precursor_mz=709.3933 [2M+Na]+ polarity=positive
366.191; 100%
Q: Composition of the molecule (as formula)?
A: C18H25N5O2
Q: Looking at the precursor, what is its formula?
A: C36H50N10NaO4+
Q: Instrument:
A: Bruker timsTOF Pro 2
Q: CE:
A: 20 eV
Q: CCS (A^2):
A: 255.2
